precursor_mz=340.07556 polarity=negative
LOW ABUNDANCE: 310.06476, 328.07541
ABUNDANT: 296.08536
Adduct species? [M-H]-. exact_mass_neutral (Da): 341.0830. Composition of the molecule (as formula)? C16H17ClFNO4. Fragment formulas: 328.07541 C15H16ClFNO4-, 296.08536 C15H16ClFNO2-. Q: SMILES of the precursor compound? C(=O)(O)C(NC(=O)C1CC12CCOCC2)c1ccc(Cl)c(F)c1. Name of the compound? 2-(4-chloro-3-fluorophenyl)-2-({6-oxaspiro[2.5]octan-1-yl}formamido)acetic acid. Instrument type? Orbitrap ID-X. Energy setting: 15% (normalized).
